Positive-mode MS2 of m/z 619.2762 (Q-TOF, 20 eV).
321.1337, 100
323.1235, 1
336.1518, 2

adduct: [2M+Na]+
formula: C16H18N4O2
